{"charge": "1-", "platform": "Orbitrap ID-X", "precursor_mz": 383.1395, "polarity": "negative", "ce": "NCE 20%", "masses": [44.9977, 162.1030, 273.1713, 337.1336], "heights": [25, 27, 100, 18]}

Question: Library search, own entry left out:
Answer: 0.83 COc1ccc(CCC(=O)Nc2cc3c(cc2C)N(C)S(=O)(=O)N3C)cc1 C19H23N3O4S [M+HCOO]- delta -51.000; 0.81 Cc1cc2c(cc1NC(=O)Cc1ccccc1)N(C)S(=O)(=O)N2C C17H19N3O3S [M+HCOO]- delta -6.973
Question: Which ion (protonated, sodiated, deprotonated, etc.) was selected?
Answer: [M+HCOO]-
Question: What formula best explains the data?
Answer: C15H22N4O3S
Question: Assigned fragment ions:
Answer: 337.1336 C15H21N4O3S-, 273.1713 C15H21N4O-, 162.1030 C9H12N3-
Question: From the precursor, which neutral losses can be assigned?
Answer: CH2O2 (formic acid from the adduct) to 337.1336
Question: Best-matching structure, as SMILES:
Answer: c1(NC(=O)NC2CCCC2)cc2c(cc1C)N(C)S(=O)(=O)N2C
